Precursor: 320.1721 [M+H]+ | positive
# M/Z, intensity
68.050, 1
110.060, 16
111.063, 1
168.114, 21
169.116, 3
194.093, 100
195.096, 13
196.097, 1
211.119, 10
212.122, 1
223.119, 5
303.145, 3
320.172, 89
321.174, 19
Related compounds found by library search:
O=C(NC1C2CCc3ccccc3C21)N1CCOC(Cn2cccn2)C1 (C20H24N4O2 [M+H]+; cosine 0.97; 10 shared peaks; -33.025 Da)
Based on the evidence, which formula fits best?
C15H21N5O3
Structure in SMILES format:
Cc1noc(C)c1CNC(=O)Nc1ccnn1CC1CCOC1
Instrument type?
Bruker timsTOF Pro 2
Energy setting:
20 eV
Collision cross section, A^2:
174.5
